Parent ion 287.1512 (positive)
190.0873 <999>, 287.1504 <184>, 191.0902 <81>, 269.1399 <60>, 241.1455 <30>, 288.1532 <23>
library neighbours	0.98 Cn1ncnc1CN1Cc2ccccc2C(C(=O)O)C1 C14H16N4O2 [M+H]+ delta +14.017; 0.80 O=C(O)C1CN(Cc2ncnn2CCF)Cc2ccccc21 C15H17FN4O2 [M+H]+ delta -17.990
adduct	[M+H]+
neutral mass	286.1430
formula	C15H18N4O2
fragments	269.1399 C15H17N4O+, 190.0873 C11H12NO2+
groups	carboxylic acid; tertiary amine; benzene ring
smiles	CCn1ncnc1CN1Cc2ccccc2C(C(=O)O)C1
instrument	Bruker timsTOF Pro 2
collision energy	20 eV
ccs	163.0
